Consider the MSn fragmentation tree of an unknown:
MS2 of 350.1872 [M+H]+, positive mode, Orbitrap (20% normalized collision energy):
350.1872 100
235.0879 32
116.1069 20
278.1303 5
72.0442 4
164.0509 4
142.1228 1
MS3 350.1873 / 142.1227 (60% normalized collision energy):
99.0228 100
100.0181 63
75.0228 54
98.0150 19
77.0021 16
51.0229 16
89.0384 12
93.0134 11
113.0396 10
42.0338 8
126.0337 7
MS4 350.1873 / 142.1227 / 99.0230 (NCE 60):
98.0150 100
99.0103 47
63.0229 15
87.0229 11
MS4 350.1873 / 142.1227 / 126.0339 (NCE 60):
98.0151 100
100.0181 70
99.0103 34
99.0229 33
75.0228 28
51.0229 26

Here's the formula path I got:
C18H25FN3O3+, minus C10H9FN2O2 gives C8H16NO+, minus H13NO gives C8H3+
{"formula": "C18H24FN3O3", "smiles": "CC1(C)CN(CCNC(=O)C2CC(=O)Nc3cc(F)ccc32)CCO1"}
